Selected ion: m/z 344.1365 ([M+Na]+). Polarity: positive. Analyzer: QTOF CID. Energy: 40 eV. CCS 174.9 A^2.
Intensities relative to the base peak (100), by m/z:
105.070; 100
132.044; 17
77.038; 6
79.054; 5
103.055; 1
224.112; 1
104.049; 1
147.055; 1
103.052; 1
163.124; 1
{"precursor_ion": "C19H19N3NaO2+", "fragments": "132.044 C8H6NO+, 105.070 C8H9+, 79.054 C6H7+, 77.038 C6H5+", "diagnostic_ions": "77.038 = phenyl", "formula": "C19H19N3O2", "groups": "amide; aniline nitrogen; benzene ring", "smiles": "N(Cc1ccon1)c1ccccc1C(=O)NCc1ccc(C)cc1", "name": "N-[(4-methylphenyl)methyl]-2-{[(1,2-oxazol-3-yl)methyl]amino}benzamide"}
